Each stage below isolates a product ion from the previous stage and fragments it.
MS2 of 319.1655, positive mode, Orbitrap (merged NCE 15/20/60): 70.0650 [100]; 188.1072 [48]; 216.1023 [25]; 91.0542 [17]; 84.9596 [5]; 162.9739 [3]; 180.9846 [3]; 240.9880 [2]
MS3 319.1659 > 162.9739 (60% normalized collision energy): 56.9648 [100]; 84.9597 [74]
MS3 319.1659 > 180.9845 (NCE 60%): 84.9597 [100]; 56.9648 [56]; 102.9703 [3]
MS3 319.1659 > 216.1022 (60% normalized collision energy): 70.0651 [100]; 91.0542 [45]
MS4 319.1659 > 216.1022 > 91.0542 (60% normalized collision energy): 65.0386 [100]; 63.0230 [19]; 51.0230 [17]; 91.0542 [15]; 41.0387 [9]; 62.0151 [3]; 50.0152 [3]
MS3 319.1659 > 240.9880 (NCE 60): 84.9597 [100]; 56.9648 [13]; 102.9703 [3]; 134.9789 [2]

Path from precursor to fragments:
C17H23N2O4+ -(C4H9NO2)-> C13H14NO2+ -(C6H7NO2)-> C7H7+
{"adduct": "[M+H]+", "formula": "C17H22N2O4", "name": "Noopept", "smiles": "CCOC(=O)CNC(=O)C1CCCN1C(=O)Cc1ccccc1"}
